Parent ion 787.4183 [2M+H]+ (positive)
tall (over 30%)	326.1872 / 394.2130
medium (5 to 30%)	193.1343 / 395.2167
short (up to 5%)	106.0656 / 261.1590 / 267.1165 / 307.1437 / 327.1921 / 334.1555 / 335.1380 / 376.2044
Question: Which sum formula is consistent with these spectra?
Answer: C23H27N3O3
Question: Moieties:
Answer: amide, benzene ring
Question: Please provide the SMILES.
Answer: CC(C)NC(=O)Cc1ccc(NC(=O)Cc2ccc(NC(=O)C3CC3)cc2)cc1
Question: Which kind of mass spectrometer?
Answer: Bruker timsTOF Pro 2
Question: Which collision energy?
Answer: 40 eV
Question: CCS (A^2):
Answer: 271.2
